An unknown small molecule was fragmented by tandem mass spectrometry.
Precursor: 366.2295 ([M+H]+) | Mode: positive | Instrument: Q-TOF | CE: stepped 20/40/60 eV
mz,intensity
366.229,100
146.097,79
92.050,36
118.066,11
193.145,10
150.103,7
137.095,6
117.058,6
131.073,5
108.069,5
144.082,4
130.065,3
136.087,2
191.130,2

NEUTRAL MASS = 365.2216
PRECURSOR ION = C21H28N5O+
FRAGMENTS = 193.145 C10H17N4+, 150.103 C8H12N3+, 146.097 C10H12N+, 118.066 C8H8N+, 92.050 C6H6N+
FORMULA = C21H27N5O
RDBE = 11
GROUPS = amide, aniline nitrogen, pyridine, piperazine, pyrimidine
SMILES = c1(N2CCN(C(=O)C3(c4cccnc4)CCCC3)CC2)cc(C)nc(C)n1
